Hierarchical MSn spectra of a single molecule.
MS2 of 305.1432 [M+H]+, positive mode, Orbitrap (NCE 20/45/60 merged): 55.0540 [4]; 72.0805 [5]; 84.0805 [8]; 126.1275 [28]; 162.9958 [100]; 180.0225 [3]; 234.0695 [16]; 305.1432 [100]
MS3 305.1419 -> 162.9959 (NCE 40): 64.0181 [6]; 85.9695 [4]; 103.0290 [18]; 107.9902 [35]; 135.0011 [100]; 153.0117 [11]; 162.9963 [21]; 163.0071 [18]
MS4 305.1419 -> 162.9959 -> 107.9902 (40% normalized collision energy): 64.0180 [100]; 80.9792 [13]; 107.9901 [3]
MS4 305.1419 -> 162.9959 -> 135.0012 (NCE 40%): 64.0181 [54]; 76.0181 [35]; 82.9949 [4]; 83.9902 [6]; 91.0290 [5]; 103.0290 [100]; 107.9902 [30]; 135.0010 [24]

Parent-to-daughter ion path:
C15H21N4OS+ -(C8H18N2)-> C7H3N2OS+ -(C2HNO)-> C5H2NS+
C15H21N4OS+ -(C8H18N2)-> C7H3N2OS+ -(CO)-> C6H3N2S+
Best-fit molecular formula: C15H20N4OS
Top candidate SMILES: O=C(NCCCCN1CCCC1)c1ccc2nsnc2c1
